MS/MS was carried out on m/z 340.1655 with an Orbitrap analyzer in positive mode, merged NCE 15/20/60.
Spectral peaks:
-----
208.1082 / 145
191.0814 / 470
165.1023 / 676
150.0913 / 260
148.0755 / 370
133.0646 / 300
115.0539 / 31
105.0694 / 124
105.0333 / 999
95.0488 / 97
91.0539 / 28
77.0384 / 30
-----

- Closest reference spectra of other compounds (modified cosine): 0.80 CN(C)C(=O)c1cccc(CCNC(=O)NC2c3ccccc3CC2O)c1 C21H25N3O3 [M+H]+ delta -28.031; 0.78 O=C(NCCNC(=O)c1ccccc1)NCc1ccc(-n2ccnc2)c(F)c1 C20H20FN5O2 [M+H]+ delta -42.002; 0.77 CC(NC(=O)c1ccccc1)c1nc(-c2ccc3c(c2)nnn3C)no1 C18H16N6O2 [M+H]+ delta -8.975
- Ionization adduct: [M+H]+
- What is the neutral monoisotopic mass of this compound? 339.1583
- Which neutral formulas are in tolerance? C19H21N3O3 (-0.2 ppm), C17H23F2N3S (+0.4 ppm), C19H24ClF2N (+5.0 ppm); 22 CHNOPSFCl formulas within 5 ppm
- What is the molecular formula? C19H21N3O3
- Composition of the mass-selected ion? C19H22N3O3+
- What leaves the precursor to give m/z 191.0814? C9H11NO
- Key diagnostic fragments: 105.0333 = benzoyl; 91.0539 = benzyl/tropylium; 77.0384 = phenyl
- Structure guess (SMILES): O=C(NCCNC(=O)c1ccccc1)NC1c2ccccc2CC1O
